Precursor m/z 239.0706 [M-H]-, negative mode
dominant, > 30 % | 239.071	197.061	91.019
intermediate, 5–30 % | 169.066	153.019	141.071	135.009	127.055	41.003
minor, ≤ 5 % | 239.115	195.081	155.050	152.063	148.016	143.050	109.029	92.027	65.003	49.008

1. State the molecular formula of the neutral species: C15H12O3
2. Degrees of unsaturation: 10
3. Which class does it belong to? Phenylpropanoids and polyketides > Flavonoids
4. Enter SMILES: O=C1CC(c2ccccc2)Oc2cc(O)ccc21
5. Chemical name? 7-hydroxyflavanone
6. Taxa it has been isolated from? Virola surinamensis, Zuccagnia punctata, among others
7. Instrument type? Orbitrap ID-X, MSn scans merged into one pseudo-MS2
8. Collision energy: merged NCE 20/40/45/60
